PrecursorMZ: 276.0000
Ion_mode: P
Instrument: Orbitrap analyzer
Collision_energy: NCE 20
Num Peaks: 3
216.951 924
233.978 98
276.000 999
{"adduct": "[M+H]+", "formula": "C8H10IN3", "name": "Iobenguane", "smiles": "c1ccc(CN=C(N)N)cc1I"}
